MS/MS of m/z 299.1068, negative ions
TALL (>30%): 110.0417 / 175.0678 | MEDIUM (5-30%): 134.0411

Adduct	[M-H]-
Formula	C14H13FN6O
Smiles	c1ccc(-n2nc(C(=O)NCc3nnc[nH]3)cc2C)cc1F
Instrument	Bruker timsTOF Pro 2
Collision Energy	40 eV
Ccs	181.8
